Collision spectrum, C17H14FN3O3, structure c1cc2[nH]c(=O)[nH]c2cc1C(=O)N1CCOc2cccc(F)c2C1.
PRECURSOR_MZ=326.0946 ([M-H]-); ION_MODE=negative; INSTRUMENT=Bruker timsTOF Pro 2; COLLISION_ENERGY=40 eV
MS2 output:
strong (>30%): 202.062 [C10H8N3O2-] 133.040 [C7H5N2O-]
medium (5-30%): 166.067 [C9H9FNO-] 159.056 132.032 [C7H4N2O-] 124.032
weak (<5%): 326.095 [C17H13FN3O3-] 187.039 175.051 [C9H7N2O2-] 160.027 [C8H4N2O2-] 158.035 [C8H4N3O-] 131.025 [C7H3N2O-] 111.025 [C6H4FO-]
